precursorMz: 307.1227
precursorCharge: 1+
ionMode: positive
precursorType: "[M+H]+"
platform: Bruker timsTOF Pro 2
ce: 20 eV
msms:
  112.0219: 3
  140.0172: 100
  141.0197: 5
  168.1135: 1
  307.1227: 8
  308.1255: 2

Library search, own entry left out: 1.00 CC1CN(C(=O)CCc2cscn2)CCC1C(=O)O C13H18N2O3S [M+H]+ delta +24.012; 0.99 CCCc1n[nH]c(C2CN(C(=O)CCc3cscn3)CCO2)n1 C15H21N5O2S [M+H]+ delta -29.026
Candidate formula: C14H18N4O2S
Give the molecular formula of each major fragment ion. 140.0172 C6H6NOS+
Functional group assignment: amide, pyrrolidine, thiazole
SMILES: CCc1nc(C2CCCN2C(=O)CCc2cscn2)no1
